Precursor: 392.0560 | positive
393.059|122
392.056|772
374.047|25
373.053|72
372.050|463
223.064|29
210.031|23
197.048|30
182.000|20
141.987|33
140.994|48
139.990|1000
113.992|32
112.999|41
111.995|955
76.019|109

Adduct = [M+H]+
Formula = C14H13ClF3N5OS
Fragments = 372.050 C14H13ClF2N5OS+, 197.048 C9H10ClN2O+, 139.990 C6H3ClNO+, 111.995 C5H3ClN+
Neutral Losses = FH (hydrogen fluoride) to 372.050
Smiles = O=C(c1cncc(Cl)c1)N1CCCN(c2nnc(C(F)(F)F)s2)CC1
Name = 1-(5-chloropyridine-3-carbonyl)-4-[5-(trifluoromethyl)-1,3,4-thiadiazol-2-yl]-1,4-diazepane
Instrument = Bruker timsTOF Pro 2
Collision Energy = 20/40/60 eV combined
Ccs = 177.9
